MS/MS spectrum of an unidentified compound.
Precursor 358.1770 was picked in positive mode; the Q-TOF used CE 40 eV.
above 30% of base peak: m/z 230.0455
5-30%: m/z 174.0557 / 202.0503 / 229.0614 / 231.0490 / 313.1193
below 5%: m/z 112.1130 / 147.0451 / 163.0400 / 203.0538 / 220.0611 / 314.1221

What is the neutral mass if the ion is [M+H]+? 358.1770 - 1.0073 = 357.1697 Da.
Q: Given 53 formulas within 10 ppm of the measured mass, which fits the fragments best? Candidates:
C12H23N9O2S +0.5 ppm, 94%
C19H23N3O4 +2.4 ppm, 93%
C17H25F2N3OS +3.0 ppm, 85%
Candidate C19H23N3O4 preferred (+2.4 ppm, RDBE 10); candidates such as C12H23N9O2S achieve the same coverage only with more heteroatom kinds.
MS2 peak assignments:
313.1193 C17H17N2O4+, loss of dimethylamine or ethylamine (C2H7N)
230.0455 C12H8NO4+, loss of C7H16N2
229.0614 C12H9N2O3+, loss of C7H15NO
202.0503 C11H8NO3+, loss of C8H16N2O
174.0557 C10H8NO2+, loss of C9H16N2O2
Assign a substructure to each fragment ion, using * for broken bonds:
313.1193 *C1CCCC1NC(=O)c1ncoc1-c1ccc2c(c1)OCCO2
230.0455 *C(=O)c1ncoc1-c1ccc2c(c1)OCCO2
202.0503 *c1ncoc1-c1ccc2c(c1)OCCO2
Conclusion: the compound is CN(C)C1CCCC1NC(=O)c1ncoc1-c1ccc2c(c1)OCCO2, formula C19H23N3O4.
